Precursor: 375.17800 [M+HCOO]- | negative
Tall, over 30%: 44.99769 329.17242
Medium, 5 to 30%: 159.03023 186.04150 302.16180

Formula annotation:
C16H22N6O2
Can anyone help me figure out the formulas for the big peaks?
329.17242 C16H21N6O2-, 302.16180 C15H20N5O2-, 186.04150 C8H4N5O-
SMILES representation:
COCC1(C)CCN(C(=O)Nc2cnn(-c3ncccn3)c2)CC1
MS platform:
Orbitrap ID-X
Collision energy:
NCE 30
